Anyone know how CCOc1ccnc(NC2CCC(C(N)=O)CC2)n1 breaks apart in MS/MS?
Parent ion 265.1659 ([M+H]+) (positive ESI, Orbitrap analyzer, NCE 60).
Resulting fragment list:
44.013 15
55.054 100
70.028 44
79.054 9
81.069 63
83.085 56
95.024 7
108.080 15
109.039 6
109.064 5
112.050 92
126.091 15
127.050 6
